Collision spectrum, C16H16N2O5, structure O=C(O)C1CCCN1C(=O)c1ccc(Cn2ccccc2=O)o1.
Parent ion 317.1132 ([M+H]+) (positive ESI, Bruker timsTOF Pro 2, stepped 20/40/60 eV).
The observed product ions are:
     mass      Int.
  69.0339         3
  70.0655        33
  78.0341         6
  79.0178         5
  81.0337        21
  94.0654         4
  96.0449        29
  97.0286        36
 114.0555         3
 121.0761         6
 122.0602         5
 149.1079        36
 150.0914        11
 178.0867        34
 194.0817        24
 222.0770       100
Ion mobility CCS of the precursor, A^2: 166.3
